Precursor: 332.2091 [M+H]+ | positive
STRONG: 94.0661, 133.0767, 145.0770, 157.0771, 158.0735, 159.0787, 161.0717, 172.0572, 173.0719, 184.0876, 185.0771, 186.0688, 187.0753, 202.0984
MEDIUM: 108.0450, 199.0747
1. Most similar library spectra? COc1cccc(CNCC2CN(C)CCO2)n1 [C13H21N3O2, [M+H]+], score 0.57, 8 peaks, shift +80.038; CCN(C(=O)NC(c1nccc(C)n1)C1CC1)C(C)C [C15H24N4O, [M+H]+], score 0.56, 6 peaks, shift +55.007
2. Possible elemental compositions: C14H26FN5O3 (-0.4 ppm), C17H25N5O2 (+3.0 ppm), C14H29N5O2S (-7.2 ppm); 16 CHNOPSFCl formulas within 10 ppm
3. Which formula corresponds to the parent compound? C17H25N5O2
4. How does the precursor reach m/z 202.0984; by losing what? C6H14N2O
5. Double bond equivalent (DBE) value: 8
6. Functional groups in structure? amide, methoxy, tertiary amine, pyrrolidine, pyrazole
7. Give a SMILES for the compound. COC1CCN(Cc2cn(C)nc2C(=O)NCCc2ccc[nH]2)C1
8. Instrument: Bruker timsTOF Pro 2
9. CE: 60 eV
10. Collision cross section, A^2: 177.1
